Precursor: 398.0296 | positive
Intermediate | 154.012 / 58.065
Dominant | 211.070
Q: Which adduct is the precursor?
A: [M+H]+
Q: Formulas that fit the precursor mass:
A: C11H12FN3O10S (-1.1 ppm), C17H14Cl2FN3OS (+1.2 ppm), C14H10F2N5O3PS (+3.3 ppm), C17H16ClNO4S2 (+3.5 ppm), C15H5ClFN9O2 (-3.9 ppm); 99 CHNOPSFCl formulas within 5 ppm
Q: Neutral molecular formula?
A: C17H14Cl2FN3OS
Q: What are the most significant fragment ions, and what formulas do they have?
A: 211.070 C10H12FN2S+, 154.012 C7H5FNS+, 58.065 C3H8N+
Q: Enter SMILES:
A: CC1CN(C(=O)Nc2ccc(Cl)c(Cl)c2)C(=Nc2ccc(F)cc2)S1
Q: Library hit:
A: JR-AB2-011
Q: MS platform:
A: Orbitrap ID-X
Q: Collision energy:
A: NCE 20/30/60 merged
